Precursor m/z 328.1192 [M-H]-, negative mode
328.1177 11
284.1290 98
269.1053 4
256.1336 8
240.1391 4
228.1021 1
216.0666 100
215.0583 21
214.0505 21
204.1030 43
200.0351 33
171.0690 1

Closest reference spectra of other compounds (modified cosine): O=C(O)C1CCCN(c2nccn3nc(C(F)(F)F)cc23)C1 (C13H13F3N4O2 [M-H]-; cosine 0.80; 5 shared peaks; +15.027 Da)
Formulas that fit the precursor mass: C18H19NO5 (+0.5 ppm), C11H16F5N5O (-3.1 ppm), C13H25F2NO2S2 (-9.1 ppm), C11H19F4N5S (-9.9 ppm); 48 CHNOPSFCl formulas within 10 ppm
Formula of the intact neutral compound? C18H19NO5
Calculated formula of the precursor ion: C18H18NO5-
Interpreted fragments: 284.1290 C17H18NO3-, 269.1053 C16H15NO3-, 256.1336 C16H18NO2-, 240.1391 C16H18NO-, 216.0666 C12H10NO3-, 215.0583 C12H9NO3-, 214.0505 C12H8NO3-, 204.1030 C12H14NO2-
In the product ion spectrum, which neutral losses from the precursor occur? CO2 (carbon dioxide) to 284.1290
What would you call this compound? 5-({[3-(cyclopentyloxy)phenyl]formamido}methyl)furan-2-carboxylic acid
SMILES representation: O=C(NCc1ccc(C(=O)O)o1)c1cccc(OC2CCCC2)c1
Instrument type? Bruker timsTOF Pro 2
Energy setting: 20 eV
CCS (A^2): 198.7
